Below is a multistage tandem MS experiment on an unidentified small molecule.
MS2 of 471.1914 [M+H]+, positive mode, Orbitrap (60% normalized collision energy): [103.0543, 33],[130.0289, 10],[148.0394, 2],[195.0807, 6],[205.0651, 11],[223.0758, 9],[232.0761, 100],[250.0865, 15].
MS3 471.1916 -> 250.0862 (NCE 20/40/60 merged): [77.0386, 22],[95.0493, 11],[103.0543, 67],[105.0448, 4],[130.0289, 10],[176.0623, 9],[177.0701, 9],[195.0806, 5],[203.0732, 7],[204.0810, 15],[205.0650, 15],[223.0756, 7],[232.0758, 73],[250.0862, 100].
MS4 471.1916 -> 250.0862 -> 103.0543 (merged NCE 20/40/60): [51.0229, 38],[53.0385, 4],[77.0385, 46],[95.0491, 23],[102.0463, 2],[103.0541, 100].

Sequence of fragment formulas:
C28H27N2O5+ -(C12H15NO3)-> C16H12NO2+ -(C8H5NO2)-> C8H7+
Question: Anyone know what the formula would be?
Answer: C28H26N2O5
Question: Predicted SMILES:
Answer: CCCCOC(=O)c1ccc(NC(=O)C(Cc2ccccc2)N2C(=O)c3ccccc3C2=O)cc1
